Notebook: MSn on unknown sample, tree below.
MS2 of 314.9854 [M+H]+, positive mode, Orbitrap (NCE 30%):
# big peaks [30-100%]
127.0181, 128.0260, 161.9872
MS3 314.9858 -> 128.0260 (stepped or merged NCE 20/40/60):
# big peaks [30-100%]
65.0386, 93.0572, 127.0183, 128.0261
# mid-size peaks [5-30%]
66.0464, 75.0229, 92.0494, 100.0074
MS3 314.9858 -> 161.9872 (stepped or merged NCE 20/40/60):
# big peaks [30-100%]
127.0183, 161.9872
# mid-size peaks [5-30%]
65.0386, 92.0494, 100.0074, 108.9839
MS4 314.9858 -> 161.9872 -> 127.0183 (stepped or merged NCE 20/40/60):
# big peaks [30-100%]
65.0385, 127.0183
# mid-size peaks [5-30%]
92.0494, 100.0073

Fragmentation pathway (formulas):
C13H10Cl3N2O+ -(C7H3Cl2NO)-> C6H7ClN+
C13H10Cl3N2O+ -(C7H4ClNO)-> C6H6Cl2N+ -(Cl)-> C6H6ClN+
Candidate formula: C13H9Cl3N2O
Structure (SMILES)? O=C(Nc1ccc(Cl)cc1)Nc1ccc(Cl)c(Cl)c1
Which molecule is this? Triclocarban
